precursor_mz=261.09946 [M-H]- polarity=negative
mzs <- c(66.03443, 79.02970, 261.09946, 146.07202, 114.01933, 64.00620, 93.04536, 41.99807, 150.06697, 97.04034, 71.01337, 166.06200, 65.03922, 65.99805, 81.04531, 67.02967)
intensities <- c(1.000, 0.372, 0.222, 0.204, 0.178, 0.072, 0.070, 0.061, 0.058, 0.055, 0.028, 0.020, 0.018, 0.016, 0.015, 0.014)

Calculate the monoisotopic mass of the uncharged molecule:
262.1066
Give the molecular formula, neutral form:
C12H14N4O3
Which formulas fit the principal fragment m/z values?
146.07202 C8H8N3-, 114.01933 C4H4NO3-, 93.04536 C5H5N2-, 79.02970 C4H3N2-, 66.03443 C4H4N-
Assigned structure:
c1ccn(-c2c(C(=O)NC(C)C(=O)O)cnn2C)c1
Instrument:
Orbitrap ID-X
CE:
NCE 30%
